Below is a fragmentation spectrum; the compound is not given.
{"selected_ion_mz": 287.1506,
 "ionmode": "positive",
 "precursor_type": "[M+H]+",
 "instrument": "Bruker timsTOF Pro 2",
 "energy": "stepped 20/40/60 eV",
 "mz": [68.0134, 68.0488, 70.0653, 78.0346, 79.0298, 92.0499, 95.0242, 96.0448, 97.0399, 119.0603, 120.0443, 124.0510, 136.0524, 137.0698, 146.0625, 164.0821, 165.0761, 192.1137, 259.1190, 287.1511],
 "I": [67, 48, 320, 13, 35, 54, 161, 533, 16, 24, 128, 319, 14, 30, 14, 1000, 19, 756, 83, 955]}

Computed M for [M+H]+: 287.1506 - 1.0073 = 286.1433
For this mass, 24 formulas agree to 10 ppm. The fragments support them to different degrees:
C15H18N4O2 +1.2 ppm, 100%
C12H19FN4O3 -2.8 ppm, 100%
C13H23N2O3P -4.6 ppm, 99%
C14H23ClN2O2 -5.2 ppm, 95%
C8H15FN10O +6.6 ppm, 99%
Fragment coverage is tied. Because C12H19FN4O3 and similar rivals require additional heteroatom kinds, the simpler C15H18N4O2 is chosen (+1.2 ppm; RDBE 9).
Explaining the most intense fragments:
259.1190 C13H15N4O2+, loss of ethylene (C2H4)
192.1137 C10H14N3O+, loss of C5H5NO
164.0821 C8H10N3O+, loss of C7H9NO
124.0510 C5H6N3O+, loss of C10H13NO
120.0443 C7H6NO+, loss of C8H13N3O
96.0448 C5H6NO+, loss of C10H13N3O
95.0242 C4H3N2O+, loss of C11H16N2O
92.0499 C6H6N+, loss of C9H13N3O2
70.0653 C4H8N+, loss of C11H11N3O2; pyrrolinium (proline/pyrrolidine immonium)
For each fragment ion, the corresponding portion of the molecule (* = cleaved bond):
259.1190 *Oc1cc(N2CCC(Oc3ccncc3)C2)ncn1
192.1137 *C1CCN(c2cc(OCC)ncn2)C1
96.0448 *Oc1ccncc1
95.0242 *Oc1cc(*)ncn1
Assigned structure C1CC(Oc2ccncc2)CN1c1cc(OCC)ncn1; molecular formula C15H18N4O2.
